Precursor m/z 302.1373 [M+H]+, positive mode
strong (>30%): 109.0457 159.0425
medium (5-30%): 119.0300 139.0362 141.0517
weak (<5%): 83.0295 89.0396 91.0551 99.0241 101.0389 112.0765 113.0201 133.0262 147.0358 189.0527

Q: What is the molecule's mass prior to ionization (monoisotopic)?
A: 301.1290
Q: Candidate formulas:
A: C15H18F3NO2 (+3.5 ppm), C8H21FN5O4P (-5.0 ppm), C9H21ClFN5O3 (-5.6 ppm), C13H23N3OS2 (+5.9 ppm); 33 CHNOPSFCl formulas within 10 ppm
Q: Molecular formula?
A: C15H18F3NO2
Q: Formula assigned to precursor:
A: C15H19F3NO2+
Q: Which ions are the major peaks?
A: 159.0425 C8H6F3+
Q: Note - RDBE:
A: 6
Q: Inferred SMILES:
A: Cc1cc(C(F)(F)F)ccc1OCC(=O)NCC1CCC1
Q: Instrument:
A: Bruker timsTOF Pro 2
Q: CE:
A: 60 eV
Q: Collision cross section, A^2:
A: 175.8
